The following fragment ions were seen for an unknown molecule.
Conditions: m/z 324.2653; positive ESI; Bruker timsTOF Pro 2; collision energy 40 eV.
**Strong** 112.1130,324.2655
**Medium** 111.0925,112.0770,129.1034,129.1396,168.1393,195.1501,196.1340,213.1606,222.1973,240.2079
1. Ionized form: [M+H]+
2. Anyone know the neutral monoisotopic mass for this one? 323.2573
3. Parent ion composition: C18H34N3O2+
4. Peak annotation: 240.2079 C13H26N3O+; 196.1340 C11H18NO2+; 195.1501 C11H19N2O+; 168.1393 C10H18NO+; 129.1034 C6H13N2O+; 112.1130 C7H14N+; 112.0770 C6H10NO+; 111.0925 C6H11N2+
5. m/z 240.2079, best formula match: C13H26N3O+
6. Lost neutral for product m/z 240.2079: C5H8O
7. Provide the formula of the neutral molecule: C18H33N3O2
8. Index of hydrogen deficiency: 4
9. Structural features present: amide; tertiary amine; piperidine
10. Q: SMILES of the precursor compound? C1(C(=O)NC2CCC(N(C)C)C2)CCCN(C(=O)C(C)(C)C)C1
